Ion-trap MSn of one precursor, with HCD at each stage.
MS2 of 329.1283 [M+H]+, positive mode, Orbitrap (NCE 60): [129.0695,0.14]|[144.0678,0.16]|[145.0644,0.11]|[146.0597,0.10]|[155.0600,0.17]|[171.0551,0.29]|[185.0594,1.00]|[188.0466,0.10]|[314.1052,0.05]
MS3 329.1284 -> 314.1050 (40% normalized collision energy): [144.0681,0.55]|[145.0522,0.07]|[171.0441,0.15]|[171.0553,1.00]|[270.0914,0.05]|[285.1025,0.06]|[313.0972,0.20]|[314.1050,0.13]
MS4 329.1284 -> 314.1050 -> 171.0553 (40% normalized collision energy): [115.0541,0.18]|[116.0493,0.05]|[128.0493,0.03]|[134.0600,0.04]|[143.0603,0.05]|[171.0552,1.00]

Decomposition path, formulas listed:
C21H17N2O2+ -(CH3)-> C20H14N2O2+ -(C10H7O)-> C10H7N2O+
Formula	C21H16N2O2
Smiles	COc1cc2ccccc2cc1C(=O)Nc1cccc2ncccc12
Name	3-methoxy-N-(5-quinolinyl)-2-naphthamide
